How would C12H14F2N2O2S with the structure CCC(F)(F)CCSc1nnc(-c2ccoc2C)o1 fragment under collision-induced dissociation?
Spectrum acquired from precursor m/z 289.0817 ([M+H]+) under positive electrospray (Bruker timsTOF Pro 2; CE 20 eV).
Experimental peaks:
high: 289.0824 [C12H15F2N2O2S+]	183.0230 [C7H7N2O2S+]. mid: 269.0761 [C12H14FN2O2S+]	149.0350 [C7H5N2O2+]	140.0168	139.0395 [C5H9F2S+]	109.0288	108.0446	87.0607 [C5H8F+]. low: 246.0764	119.0328 [C5H8FS+]	113.0061.
